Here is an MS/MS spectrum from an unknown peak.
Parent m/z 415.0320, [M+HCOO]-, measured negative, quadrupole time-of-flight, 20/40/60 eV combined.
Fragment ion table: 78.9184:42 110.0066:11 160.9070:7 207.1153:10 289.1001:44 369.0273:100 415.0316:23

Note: [M+HCOO]- assumed; M = 415.0320 - 44.9982 = 370.0338 Da.
Allowing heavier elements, C15H19BrN2O2S fits at -3.4 ppm (RDBE 7).
Product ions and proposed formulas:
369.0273 C15H18BrN2O2S-, loss of formic acid from the adduct (CH2O2)
289.1001 C15H17N2O2S-, loss of CH3BrO2
207.1153 C11H15N2O2-, loss of C5H5BrO2S
160.9070 C4H2BrS-, loss of C12H18N2O4
110.0066 C5H4NS-, loss of C11H16BrNO4
78.9184 Br-, loss of C16H20N2O4S; bromide
Suggested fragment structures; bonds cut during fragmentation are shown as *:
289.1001 *c1ccc(CNC(=O)NC2C3CCOC3C23CCC3)s1
207.1153 *CNC(=O)NC1C2CCOC2C12CCC2
160.9070 *c1ccc(Br)s1
110.0066 *NCc1ccc(*)s1
Best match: O=C(NCc1ccc(Br)s1)NC1C2CCOC2C12CCC2 [C15H19BrN2O2S]
Stereochemistry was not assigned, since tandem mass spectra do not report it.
